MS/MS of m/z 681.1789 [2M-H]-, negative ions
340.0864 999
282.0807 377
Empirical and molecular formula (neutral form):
C15H19NO6S
Total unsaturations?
7
Q: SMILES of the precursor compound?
C1(C)CN(C(=O)c2cccc(OCC(=O)O)c2)CCS(=O)(=O)C1
MS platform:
Bruker timsTOF Pro 2
Collision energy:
40 eV
Collision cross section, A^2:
238.8
